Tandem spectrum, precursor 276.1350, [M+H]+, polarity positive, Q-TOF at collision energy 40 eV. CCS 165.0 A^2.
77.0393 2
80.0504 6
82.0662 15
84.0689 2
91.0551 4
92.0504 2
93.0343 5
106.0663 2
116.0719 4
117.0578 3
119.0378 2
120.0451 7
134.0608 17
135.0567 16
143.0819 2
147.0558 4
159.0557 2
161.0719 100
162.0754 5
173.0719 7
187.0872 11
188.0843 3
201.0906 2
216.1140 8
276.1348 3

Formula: C14H17N3O3
Rdbe: 8
Name: methyl 2-[4-(1,3-benzoxazol-2-yl)piperazin-1-yl]acetate
Smiles: COC(=O)CN1CCN(c2nc3ccccc3o2)CC1
